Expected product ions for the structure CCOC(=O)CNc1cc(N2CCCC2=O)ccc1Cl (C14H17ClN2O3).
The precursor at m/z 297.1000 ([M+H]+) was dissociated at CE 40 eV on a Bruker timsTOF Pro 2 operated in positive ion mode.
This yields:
133.076,4 [C8H9N2+]
140.024,8
146.086,5
173.069,4 [C10H9N2O+]
187.087,6 [C11H11N2O+]
195.068,9 [C10H12ClN2+]
196.051,4 [C10H11ClNO+]
223.063,100 [C11H12ClN2O+]
